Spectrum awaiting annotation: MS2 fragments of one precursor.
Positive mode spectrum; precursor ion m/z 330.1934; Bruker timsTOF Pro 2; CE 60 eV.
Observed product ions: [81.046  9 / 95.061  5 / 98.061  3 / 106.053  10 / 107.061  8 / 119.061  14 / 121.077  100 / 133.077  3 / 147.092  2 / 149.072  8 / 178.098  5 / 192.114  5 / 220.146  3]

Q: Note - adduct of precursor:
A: [M+H]+
Q: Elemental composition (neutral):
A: C17H23N5O2
Q: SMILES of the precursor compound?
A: Cc1cc(CN2CCN(C(=O)C3CCCc4nccn43)CC2)no1
